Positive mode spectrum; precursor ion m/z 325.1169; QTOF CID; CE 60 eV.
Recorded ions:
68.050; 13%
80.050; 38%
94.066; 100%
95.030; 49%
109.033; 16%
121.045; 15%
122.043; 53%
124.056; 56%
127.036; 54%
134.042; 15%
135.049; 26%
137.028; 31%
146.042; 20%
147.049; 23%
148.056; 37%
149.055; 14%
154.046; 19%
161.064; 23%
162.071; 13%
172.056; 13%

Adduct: [M+H]+
Formula: C16H15F3N2O2
Smiles: Cc1nc(C2CC2)oc1C(=O)N(CC(F)F)c1ccc(F)cc1
